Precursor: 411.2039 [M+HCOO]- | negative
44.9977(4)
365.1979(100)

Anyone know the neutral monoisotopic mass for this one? 366.2056. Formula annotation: C21H26N4O2. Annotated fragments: 365.1979 C21H25N4O2-. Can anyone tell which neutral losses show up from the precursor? CH2O2 (formic acid from the adduct) to 365.1979. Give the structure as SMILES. O=C(CCCc1c[nH]c2ccccc12)NC1CC(Cn2ccnc2)CC1O. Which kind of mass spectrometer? Orbitrap ID-X. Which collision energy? NCE 20%.
